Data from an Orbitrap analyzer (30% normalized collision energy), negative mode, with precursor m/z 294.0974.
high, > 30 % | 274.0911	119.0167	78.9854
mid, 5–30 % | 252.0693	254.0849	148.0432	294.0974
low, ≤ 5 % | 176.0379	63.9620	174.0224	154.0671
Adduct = [M-H]-
Formula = C12H19F2NO3S
Smiles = CS(=O)(=O)C1(CNC(=O)C2CCCC(F)(F)C2)CC1
